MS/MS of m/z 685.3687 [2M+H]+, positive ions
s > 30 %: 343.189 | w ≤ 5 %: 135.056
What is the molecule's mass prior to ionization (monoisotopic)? 342.1804
Formula: C17H22N6O2
What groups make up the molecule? amide; lactam; pyridine; pyrazole
Enter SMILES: CCn1nccc1N1CCCC(NC(=O)c2ccc(NC)nc2)C1=O
Compound: N-[1-(1-ethyl-1H-pyrazol-5-yl)-2-oxopiperidin-3-yl]-6-(methylamino)pyridine-3-carboxamide
MS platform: Bruker timsTOF Pro 2
Collision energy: 20 eV
Collision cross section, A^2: 257.9
